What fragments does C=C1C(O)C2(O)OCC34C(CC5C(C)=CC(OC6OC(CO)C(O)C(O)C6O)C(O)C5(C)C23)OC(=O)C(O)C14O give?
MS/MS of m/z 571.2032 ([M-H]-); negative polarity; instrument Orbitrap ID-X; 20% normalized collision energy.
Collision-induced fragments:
571.203(5)
553.192(43)
509.202(17)
507.187(36)
479.193(6)
463.197(100)
445.186(5)
409.150(9)
283.133(9)
125.024(82)
119.035(5)
101.024(6)
99.045(16)
89.024(8)
71.013(5)
59.013(5)
